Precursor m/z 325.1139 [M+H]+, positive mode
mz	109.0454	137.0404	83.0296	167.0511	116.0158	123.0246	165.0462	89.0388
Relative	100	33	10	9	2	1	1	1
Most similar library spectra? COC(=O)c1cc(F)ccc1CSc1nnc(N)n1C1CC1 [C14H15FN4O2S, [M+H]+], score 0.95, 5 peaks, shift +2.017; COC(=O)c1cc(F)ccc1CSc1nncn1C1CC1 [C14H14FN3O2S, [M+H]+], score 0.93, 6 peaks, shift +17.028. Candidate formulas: C12H22FN2O3PS (-2.0 ppm), C14H17FN4O2S (+3.1 ppm), C10H17FN4O7 (-4.6 ppm), C17H19F2O2P (-7.6 ppm), C19H17FN2S (-9.3 ppm); 63 CHNOPSFCl formulas within 10 ppm. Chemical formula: C14H17FN4O2S. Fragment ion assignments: 167.0511 C9H8FO2+; 137.0404 C8H6FO+; 109.0454 C7H6F+. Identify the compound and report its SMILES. n1(C(C)C)c(N)nnc1SCc1ccc(F)cc1C(=O)OC. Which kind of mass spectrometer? Bruker timsTOF Pro 2. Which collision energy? 60 eV. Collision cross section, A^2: 171.7.
